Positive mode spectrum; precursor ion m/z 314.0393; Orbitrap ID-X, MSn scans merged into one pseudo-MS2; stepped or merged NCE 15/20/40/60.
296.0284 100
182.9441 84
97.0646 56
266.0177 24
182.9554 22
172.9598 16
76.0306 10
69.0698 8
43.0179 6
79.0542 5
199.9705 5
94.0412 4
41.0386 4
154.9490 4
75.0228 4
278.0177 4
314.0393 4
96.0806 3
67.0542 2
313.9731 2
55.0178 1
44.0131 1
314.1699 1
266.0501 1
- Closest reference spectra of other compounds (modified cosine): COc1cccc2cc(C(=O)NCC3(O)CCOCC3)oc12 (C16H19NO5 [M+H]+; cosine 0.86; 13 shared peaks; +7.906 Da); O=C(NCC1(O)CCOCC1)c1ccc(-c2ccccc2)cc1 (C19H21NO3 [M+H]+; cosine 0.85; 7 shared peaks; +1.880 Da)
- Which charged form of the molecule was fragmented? [M+H]+
- What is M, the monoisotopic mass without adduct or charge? 313.0314
- Suggest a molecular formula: C13H16BrNO3
- Which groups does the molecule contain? amide, alcohol, benzene ring, aryl bromide
- Deduced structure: O=C(NCC1(O)CCOCC1)c1cccc(Br)c1
